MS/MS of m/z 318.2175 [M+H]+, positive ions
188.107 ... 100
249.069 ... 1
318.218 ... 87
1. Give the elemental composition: C18H27N3O2
2. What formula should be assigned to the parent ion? C18H28N3O2+
3. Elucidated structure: CN1CCOC(CNC(=O)c2ccccc2N2CCCCC2)C1
4. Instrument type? Orbitrap ID-X
5. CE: NCE 20%
